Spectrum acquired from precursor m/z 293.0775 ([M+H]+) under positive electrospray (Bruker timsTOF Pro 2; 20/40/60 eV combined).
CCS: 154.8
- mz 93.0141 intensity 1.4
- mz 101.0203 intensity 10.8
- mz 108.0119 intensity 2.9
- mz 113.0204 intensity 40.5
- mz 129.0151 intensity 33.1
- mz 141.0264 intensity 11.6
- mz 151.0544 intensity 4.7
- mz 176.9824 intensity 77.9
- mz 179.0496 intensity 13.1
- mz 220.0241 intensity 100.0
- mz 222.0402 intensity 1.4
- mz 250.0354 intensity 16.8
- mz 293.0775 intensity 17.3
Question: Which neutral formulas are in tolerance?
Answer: C13H18ClFO2S (+0.7 ppm), C11H14F2N2O3S (+3.1 ppm), C22H9F (+4.8 ppm), C10H17Cl2F3N2 (-6.4 ppm); 58 CHNOPSFCl formulas within 10 ppm
Question: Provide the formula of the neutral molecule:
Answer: C11H14F2N2O3S
Question: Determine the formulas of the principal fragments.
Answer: 220.0241 C8H8F2NO2S+, 176.9824 C6H3F2O2S+, 113.0204 C6H3F2+
Question: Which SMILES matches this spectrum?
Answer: CN(C)C(=O)CN(C)S(=O)(=O)c1c(F)cccc1F
Question: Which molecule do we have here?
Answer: N,N-dimethyl-2-(N-methyl-2,6-difluorobenzenesulfonamido)acetamide
